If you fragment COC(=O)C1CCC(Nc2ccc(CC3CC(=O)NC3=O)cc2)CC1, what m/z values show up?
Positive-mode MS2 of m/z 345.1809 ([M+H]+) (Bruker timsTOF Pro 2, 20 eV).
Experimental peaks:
345.181/100[C19H25N2O4+] 313.155/6[C18H21N2O3+] 246.150/5[C15H20NO2+] 205.098/67[C11H13N2O2+] 141.092/16[C8H13O2+] 109.065/12[C7H9O+] 106.066/36[C7H8N+] 81.071/12[C6H9+]
CCS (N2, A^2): 185.9
